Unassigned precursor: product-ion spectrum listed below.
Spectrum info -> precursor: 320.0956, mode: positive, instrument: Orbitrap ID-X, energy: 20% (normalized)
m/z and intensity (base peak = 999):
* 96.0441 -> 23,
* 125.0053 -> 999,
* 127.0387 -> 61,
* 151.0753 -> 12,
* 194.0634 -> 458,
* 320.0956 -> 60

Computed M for [M+H]+: 320.0956 - 1.0073 = 319.0883
5 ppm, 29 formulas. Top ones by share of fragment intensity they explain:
C16H17NO4S +1.5 ppm, 100%
C13H18FNO5S -2.0 ppm, 100%
C11H18ClN5O2S +4.2 ppm, 100%
Fragment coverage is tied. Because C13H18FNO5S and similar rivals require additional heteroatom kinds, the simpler C16H17NO4S is chosen (+1.5 ppm; RDBE 9).
What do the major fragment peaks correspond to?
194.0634 C10H12NOS+, loss of C6H6O3
127.0387 C6H7O3+, loss of C10H11NOS
125.0053 C6H5OS+, loss of C10H13NO3
Proposed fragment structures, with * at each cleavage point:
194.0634 *C1CCN(C(=O)c2ccc(C)s2)C1
127.0387 *Oc1cc(C)oc(=O)c1
125.0053 *C(=O)c1ccc(C)s1
With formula C16H17NO4S, the structure that explains the spectrum is Cc1cc(OC2CCN(C(=O)c3ccc(C)s3)C2)cc(=O)o1.
